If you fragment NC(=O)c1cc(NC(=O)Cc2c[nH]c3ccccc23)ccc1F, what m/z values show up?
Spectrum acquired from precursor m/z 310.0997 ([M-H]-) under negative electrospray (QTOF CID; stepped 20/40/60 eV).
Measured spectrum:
110.042   44
128.050   13
130.066   24
153.046   5
267.094   100
310.101   66
